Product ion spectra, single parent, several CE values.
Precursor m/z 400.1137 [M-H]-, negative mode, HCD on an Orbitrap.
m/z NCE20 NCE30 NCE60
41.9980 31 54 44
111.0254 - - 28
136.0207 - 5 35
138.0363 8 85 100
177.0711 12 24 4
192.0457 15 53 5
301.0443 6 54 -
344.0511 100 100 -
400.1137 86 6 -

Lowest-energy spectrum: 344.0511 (C16H11FN3O3S-) on top. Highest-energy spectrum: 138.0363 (C7H5FNO-) on top.
1. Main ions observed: 344.0511 C16H11FN3O3S-; 138.0363 C7H5FNO-; 136.0207 C7H3FNO-; 111.0254 C6H4FO-; 41.9980 CNO-
2. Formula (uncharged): C20H20FN3O3S
3. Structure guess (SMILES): CC1(C)CC(NC(=O)CCc2nc(-c3cccs3)no2)c2ccc(F)cc2O1
